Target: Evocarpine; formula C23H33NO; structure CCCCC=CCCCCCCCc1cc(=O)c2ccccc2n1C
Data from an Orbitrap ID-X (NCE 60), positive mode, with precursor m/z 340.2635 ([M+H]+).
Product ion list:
[186.091, 1.00] [173.083, 0.70] [340.263, 0.39] [200.107, 0.18] [187.099, 0.09] [159.068, 0.04] [242.154, 0.04] [228.138, 0.04]
